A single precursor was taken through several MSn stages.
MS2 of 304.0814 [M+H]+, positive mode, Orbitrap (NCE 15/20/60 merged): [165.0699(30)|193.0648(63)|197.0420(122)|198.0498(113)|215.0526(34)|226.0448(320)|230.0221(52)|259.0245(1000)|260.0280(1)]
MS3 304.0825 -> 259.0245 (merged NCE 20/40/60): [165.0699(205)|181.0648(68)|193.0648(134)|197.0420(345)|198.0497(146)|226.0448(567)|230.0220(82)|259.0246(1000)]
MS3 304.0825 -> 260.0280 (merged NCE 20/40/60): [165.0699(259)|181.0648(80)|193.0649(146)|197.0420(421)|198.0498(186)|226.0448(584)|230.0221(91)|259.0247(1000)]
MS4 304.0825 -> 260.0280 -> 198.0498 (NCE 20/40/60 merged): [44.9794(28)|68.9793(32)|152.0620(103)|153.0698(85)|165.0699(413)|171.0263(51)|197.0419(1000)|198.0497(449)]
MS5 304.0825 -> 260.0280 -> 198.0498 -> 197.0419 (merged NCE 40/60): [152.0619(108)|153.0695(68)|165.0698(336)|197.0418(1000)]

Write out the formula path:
C16H18NOS2+ -(C2H7N)-> C14H11OS2+
formula	C16H17NOS2
smiles	CN(C)Cc1sc(C)c2c1SCc1ccccc1C2=O
